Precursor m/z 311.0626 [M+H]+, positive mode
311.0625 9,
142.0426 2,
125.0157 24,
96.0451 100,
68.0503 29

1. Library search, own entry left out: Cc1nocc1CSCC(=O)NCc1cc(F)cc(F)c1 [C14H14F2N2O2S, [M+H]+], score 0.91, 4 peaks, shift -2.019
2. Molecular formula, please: C14H15ClN2O2S
3. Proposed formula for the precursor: C14H16ClN2O2S+
4. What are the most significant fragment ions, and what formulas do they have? 125.0157 C7H6Cl+, 96.0451 C5H6NO+, 68.0503 C4H6N+
5. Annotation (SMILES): Cc1nocc1CSCC(=O)NCc1cccc(Cl)c1
6. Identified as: N-[(3-chlorophenyl)methyl]-2-{[(3-methyl-1,2-oxazol-4-yl)methyl]sulfanyl}acetamide
7. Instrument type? Bruker timsTOF Pro 2
8. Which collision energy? 20/40/60 eV combined
